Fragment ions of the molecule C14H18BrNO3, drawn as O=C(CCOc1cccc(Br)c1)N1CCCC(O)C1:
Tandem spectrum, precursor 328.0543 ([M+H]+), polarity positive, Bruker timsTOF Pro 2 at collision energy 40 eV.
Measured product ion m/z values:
Large at m/z 84.081 156.102.
Medium at m/z 102.092 110.061 128.071 184.960.
Small at m/z 67.054 82.029 82.066 85.065 100.076 128.108 138.091 154.949.
